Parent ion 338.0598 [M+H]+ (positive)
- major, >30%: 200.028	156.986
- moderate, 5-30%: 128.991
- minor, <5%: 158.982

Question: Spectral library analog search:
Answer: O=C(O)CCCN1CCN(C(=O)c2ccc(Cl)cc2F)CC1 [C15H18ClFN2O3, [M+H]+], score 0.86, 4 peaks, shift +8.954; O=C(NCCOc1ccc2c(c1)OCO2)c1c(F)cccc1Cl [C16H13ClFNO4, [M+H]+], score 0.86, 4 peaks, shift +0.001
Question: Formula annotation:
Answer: C16H13ClFNO4
Question: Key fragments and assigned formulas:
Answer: 200.028 C9H8ClFNO+; 156.986 C7H3ClFO+; 128.991 C6H3ClF+
Question: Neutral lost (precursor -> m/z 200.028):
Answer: C7H6O3
Question: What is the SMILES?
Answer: C(=O)(NCCOc1ccc2c(c1)OCO2)c1ccc(F)cc1Cl
Question: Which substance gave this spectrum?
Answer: N-[2-(1,3-dioxaindan-5-yloxy)ethyl]-2-chloro-4-fluorobenzamide
Question: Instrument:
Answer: Bruker timsTOF Pro 2
Question: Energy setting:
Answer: 40 eV
Question: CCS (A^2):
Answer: 251.3
